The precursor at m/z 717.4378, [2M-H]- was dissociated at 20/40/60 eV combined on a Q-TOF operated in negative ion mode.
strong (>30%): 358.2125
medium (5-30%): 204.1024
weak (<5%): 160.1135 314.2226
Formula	C20H29N3O3
Smiles	CN1CCCC1CCNC(=O)N1CCC(c2ccccc2C(=O)O)CC1
Name	2-(1-{[2-(1-methylpyrrolidin-2-yl)ethyl]carbamoyl}piperidin-4-yl)benzoic acid
